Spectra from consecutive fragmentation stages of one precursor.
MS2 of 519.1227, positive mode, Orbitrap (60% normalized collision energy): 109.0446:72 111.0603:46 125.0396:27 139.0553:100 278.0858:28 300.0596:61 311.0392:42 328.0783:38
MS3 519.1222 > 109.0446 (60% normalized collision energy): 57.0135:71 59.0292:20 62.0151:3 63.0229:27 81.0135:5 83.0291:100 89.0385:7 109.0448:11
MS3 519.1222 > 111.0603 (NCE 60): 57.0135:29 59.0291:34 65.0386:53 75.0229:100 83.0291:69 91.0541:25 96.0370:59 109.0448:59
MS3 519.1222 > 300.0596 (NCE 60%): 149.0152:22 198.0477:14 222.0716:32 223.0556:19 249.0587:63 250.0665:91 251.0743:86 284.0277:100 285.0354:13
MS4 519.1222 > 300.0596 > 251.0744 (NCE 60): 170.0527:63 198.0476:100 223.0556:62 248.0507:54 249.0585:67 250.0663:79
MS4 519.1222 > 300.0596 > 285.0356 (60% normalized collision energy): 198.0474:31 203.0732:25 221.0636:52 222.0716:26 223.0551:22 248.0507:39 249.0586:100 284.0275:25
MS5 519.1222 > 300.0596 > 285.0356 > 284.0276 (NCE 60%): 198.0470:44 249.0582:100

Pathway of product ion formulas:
C27H21ClFN4O4+ -(C20H15ClN4O4)-> C7H6F+
{"adduct": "[M+H]+", "formula": "C27H20ClFN4O4", "class": "Organoheterocyclic compounds > Benzazepines", "smiles": "COc1cc(Nc2ncc3c(n2)-c2ccc(Cl)cc2C(c2c(F)cccc2OC)=NC3)ccc1C(=O)O", "name": "Alisertib"}
